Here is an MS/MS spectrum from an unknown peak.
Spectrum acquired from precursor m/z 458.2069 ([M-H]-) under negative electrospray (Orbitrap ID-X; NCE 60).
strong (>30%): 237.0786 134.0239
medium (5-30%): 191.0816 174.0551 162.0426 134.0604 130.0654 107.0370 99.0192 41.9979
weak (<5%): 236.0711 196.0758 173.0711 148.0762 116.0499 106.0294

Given [M-H]-, one obtains M = 458.2069 + 1.0073 = 459.2142 Da.
73 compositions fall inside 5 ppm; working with C27H29N3O4 (-3.5 ppm; RDBE 15).
Fragments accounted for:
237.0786 C15H11NO2-, loss of C12H17N2O2
191.0816 C10H11N2O2-, loss of C17H17NO2
174.0551 C10H8NO2-, loss of C17H20N2O2
134.0604 C8H8NO-, loss of C19H20N2O3
134.0239 C7H4NO2-, loss of C20H24N2O2
130.0654 C9H8N-, loss of C18H20N2O4
107.0370 C6H5NO-, loss of C21H23N2O3
99.0192 C3H3N2O2-, loss of C24H25NO2
41.9979 CNO-, loss of C26H28N2O3; cyanate
Here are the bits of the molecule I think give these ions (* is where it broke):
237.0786 *Oc1ccc(NC(=O)C(*)Cc2ccccc2)cc1
191.0816 *NC(=O)CNC(=O)c1ccc(C)cc1
174.0551 *C(=O)CNC(=O)c1ccc(C)cc1
134.0604 *NC(=O)c1ccc(C)cc1
We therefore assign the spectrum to CCOc1ccc(NC(=O)C(Cc2ccccc2)NC(=O)CNC(=O)c2ccc(C)cc2)cc1, a compound of formula C27H29N3O4.
